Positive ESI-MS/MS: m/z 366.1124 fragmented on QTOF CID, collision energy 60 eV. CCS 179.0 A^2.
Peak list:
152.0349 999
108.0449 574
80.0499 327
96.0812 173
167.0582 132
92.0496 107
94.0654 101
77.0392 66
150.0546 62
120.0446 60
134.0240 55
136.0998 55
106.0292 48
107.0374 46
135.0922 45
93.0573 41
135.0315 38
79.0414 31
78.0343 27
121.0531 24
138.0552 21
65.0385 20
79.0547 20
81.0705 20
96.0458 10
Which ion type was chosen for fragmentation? [M+H]+. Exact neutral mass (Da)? 365.1045. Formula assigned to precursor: C16H20N3O5S+. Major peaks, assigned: 152.0349 C7H6NO3+, 108.0449 C6H6NO+, 96.0812 C6H10N+, 94.0654 C6H8N+, 92.0496 C6H6N+. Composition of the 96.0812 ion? C6H10N+. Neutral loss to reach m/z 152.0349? C9H14N2O2S. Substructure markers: 77.0392 = phenyl. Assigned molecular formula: C16H19N3O5S. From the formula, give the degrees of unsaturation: 9. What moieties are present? carboxylic acid; methoxy; aniline nitrogen; sulfonamide; benzene ring; imidazole. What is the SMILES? S(=O)(=O)(Nc1ccc(OC)c(C(=O)O)c1)c1cn2c(n1)CCCC2C.
